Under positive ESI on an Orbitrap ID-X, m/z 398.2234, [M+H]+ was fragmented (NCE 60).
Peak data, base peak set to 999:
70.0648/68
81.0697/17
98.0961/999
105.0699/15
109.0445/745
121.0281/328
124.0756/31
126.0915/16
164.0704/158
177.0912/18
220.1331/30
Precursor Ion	C23H29FN3O2+
Fragments	164.0704 C9H10NO2+, 124.0756 C7H10NO+, 109.0445 C7H6F+, 98.0961 C6H12N+, 70.0648 C4H8N+
Diagnostic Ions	109.0445 = fluorobenzyl
Formula	C23H28FN3O2
Rdbe	11
Smiles	CC1(C(=O)NCc2ccc(F)cc2)CCCN(C(=O)NCCc2ccccc2)C1
Name	N3-[(4-FLUOROPHENYL)METHYL]-3-METHYL-N1-(2-PHENYLETHYL)PIPERIDINE-1,3-DICARBOXAMIDE
